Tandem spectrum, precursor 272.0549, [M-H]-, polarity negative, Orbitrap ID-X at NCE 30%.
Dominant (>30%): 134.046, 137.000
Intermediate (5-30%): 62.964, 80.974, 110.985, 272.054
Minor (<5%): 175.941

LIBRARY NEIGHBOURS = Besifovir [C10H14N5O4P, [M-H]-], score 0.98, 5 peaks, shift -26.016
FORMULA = C8H12N5O4P
PRECURSOR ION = C8H11N5O4P-
FRAGMENTS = 110.985 CH4O4P-; 80.974 H2O3P-; 62.964 O2P-
RDBE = 6
SMILES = Nc1ncnc2c1ncn2CCOCP(=O)(O)O
NAME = Adefovir
